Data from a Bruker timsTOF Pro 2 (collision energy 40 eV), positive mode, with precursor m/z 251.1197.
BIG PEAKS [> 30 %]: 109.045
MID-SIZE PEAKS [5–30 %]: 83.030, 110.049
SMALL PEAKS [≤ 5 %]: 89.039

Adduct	[M+H]+
Neutral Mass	250.1118
Formula	C13H15FN2O2
Diagnostic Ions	109.045 = fluorobenzyl
Smiles	CCN(Cc1ccc(F)cc1)C1CC(=O)NC1=O
